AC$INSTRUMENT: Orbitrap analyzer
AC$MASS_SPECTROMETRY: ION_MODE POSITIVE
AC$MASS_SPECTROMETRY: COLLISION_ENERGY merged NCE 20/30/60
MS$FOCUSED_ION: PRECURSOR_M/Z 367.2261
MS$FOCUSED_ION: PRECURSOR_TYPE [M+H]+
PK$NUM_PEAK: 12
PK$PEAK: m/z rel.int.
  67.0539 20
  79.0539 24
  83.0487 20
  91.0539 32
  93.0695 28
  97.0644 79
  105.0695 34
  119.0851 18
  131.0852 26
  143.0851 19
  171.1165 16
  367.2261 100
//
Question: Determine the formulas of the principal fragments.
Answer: 131.0852 C10H11+; 105.0695 C8H9+; 97.0644 C6H9O+; 93.0695 C7H9+; 91.0539 C7H7+; 83.0487 C5H7O+; 79.0539 C6H7+; 67.0539 C5H7+
Question: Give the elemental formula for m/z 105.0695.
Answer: C8H9+
Question: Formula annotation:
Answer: C24H30O3
Question: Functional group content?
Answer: lactone, ketone, steroid-type tetracycle
Question: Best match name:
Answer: Drospirenone
Question: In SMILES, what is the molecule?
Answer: CC12CCC(=O)C=C1C1CC1C1C2CCC2(C)C1C1CC1C21CCC(=O)O1
